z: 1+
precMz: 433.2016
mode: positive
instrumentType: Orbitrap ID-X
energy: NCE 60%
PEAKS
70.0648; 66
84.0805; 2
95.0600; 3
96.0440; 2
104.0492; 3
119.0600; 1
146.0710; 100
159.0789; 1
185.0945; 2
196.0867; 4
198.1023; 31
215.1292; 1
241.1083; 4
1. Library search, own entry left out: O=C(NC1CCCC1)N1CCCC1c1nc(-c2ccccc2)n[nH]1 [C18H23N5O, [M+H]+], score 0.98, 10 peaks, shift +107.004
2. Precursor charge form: [M+H]+
3. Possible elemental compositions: C20H28N6O3S (-0.1 ppm), C16H31ClF2N4O5 (-1.8 ppm), C25H30F2O2S (+2.0 ppm), C13H31ClFN8O3P (+3.2 ppm), C16H27F2N8O2P (-4.5 ppm); 78 CHNOPSFCl formulas within 5 ppm
4. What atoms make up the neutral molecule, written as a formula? C20H28N6O3S
5. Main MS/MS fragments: 198.1023 C12H12N3+; 146.0710 C8H8N3+; 70.0648 C4H8N+
6. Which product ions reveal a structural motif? 84.0805 = tetrahydropyridinium (piperidine type), 70.0648 = pyrrolinium (proline/pyrrolidine immonium)
7. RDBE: 10
8. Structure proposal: CCS(=O)(=O)N1CCC(NC(=O)N2CCCC2c2nc(-c3ccccc3)n[nH]2)CC1
